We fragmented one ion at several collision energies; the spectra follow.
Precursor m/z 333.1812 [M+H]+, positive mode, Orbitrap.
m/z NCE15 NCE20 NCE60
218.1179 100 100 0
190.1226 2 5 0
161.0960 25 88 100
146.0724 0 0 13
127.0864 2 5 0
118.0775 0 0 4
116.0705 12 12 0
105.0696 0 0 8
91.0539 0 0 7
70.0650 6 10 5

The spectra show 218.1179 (C13H16NO2+) as the strongest signal at low energy, with 161.0960 (C11H13O+) taking its place at high energy.
Fragments	218.1179 C13H16NO2+, 161.0960 C11H13O+, 146.0724 C10H10O+, 116.0705 C5H10NO2+
Formula	C18H24N2O4
Smiles	CC(C)(C)c1ccc(C(=O)NCC(=O)NC(C(=O)O)C2CC2)cc1
Name	2-{2-[(4-tert-butylphenyl)formamido]acetamido}-2-cyclopropylacetic acid
